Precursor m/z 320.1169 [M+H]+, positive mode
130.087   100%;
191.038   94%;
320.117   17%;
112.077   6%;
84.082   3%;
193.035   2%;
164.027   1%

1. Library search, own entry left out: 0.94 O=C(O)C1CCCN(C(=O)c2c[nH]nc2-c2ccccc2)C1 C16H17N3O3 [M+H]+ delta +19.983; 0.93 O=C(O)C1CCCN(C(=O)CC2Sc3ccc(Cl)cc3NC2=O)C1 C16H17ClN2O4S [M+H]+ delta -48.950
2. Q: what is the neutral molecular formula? C16H18ClN3O2
3. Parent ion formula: C16H19ClN3O2+
4. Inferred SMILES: c1(-c2n[nH]cc2CN2CCC(C)(C(=O)O)C2)cccc(Cl)c1
5. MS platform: Bruker timsTOF Pro 2
6. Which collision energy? 20 eV
7. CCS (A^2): 172.5
